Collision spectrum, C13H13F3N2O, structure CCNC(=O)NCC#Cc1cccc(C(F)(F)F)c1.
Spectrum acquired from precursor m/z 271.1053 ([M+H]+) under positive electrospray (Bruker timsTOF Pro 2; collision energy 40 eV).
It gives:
(71.061 30%)  (131.073 10%)  (133.045 39%)  (153.051 15%)  (180.065 7%)  (183.043 100%)  (200.072 8%)  (201.052 23%)
Ion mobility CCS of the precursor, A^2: 161.5
